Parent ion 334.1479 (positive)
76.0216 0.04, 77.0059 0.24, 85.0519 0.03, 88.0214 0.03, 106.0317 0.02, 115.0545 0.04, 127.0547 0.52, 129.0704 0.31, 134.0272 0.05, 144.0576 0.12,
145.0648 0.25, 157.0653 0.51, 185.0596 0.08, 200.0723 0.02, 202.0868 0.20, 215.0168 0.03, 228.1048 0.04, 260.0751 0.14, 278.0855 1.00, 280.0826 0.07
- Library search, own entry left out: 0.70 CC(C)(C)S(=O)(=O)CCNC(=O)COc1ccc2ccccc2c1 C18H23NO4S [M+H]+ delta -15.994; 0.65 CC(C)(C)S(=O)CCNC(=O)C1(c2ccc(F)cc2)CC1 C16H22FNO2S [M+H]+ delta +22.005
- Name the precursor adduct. [M+H]+
- Which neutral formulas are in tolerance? C18H21ClFN3 (-0.5 ppm), C18H23NO3S (+2.3 ppm), C11H17F6N5 (+5.4 ppm); 46 CHNOPSFCl formulas within 10 ppm
- Chemical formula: C18H23NO3S
- Annotate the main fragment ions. 278.0855 C14H16NO3S+; 157.0653 C11H9O+; 145.0648 C10H9O+; 129.0704 C10H9+; 127.0547 C10H7+
- Give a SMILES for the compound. CC(C)(C)S(=O)CCNC(=O)COc1ccc2ccccc2c1
- Which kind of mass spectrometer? Bruker timsTOF Pro 2
- Which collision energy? 20/40/60 eV combined
- CCS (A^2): 177.2
